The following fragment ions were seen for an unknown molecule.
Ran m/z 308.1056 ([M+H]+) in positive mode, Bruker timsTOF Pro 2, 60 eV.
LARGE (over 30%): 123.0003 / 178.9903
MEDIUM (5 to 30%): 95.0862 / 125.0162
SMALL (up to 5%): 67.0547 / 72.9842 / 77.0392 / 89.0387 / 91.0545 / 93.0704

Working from [M+H]+: M = 308.1056 - 1.0073 = 307.0983 Da.
Candidate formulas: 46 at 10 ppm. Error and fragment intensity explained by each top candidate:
C9H18ClN7OS +0.4 ppm, 100%
C14H17N3O3S -2.4 ppm, 100%
C16H18ClNO3 +2.6 ppm, 100%
C15H18NO4P +3.2 ppm, 100%
C10H13N9OS +6.3 ppm, 100%
Explained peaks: C16H18ClNO3 ties C14H17N3O3S. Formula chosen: C16H18ClNO3 (+2.6 ppm, RDBE 8).
Working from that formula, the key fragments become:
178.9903 C9H4ClO2+, loss of C7H15NO
125.0162 C7H6Cl+, loss of C9H13NO3; chlorobenzyl
123.0003 C7H4Cl+, loss of C9H15NO3
95.0862 C7H11+, loss of C9H8ClNO3
93.0704 C7H9+, loss of C9H10ClNO3
Taken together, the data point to OCC1(CNC(=O)c2cc3cc(Cl)ccc3o2)CCCC1 (C16H18ClNO3).
